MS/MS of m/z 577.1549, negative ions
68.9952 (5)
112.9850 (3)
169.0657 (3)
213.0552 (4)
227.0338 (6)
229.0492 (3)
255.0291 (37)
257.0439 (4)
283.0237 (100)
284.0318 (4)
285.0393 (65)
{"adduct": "[M-H]-", "formula": "C27H30O14", "fragments": "285.0393 C15H9O6-, 284.0318 C15H8O6-, 283.0237 C15H7O6-, 257.0439 C14H9O5-, 255.0291 C14H7O5-", "class": "Phenylpropanoids and polyketides > Flavonoids > Flavonoid glycosides", "np_class": "Shikimates and Phenylpropanoids; Flavonoids; Flavonols", "smiles": "CC1OC(Oc2cc(O)c3c(=O)c(OC4OC(C)C(O)C(O)C4O)c(-c4ccc(O)cc4)oc3c2)C(O)C(O)C1O", "name": "Kaempferitrin", "reported_from": "Arabidopsis thaliana, Chenopodiastrum murale, Justicia spicigera, Humulus lupulus and others", "instrument": "Orbitrap ID-X", "collision_energy": "NCE 60"}
